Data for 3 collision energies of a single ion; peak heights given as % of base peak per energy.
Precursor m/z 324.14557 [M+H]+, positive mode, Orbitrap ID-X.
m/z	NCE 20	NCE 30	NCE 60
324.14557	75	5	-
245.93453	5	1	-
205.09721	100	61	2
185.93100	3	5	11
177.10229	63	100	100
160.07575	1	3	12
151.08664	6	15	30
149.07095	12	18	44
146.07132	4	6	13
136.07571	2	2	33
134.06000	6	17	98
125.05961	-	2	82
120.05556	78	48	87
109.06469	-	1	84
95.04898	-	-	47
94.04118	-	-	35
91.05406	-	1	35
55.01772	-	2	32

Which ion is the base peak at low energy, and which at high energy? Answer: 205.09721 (C11H13N2O2+) and 177.10229 (C10H13N2O+), respectively.
Give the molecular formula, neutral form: C17H17N5O2. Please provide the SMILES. COc1cccc(C=NNC(=O)C(C)n2nnc3ccccc32)c1. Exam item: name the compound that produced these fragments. 2-(1H-1,2,3-benzotriazol-1-yl)-N'-(3-methoxybenzylidene)propanohydrazide.
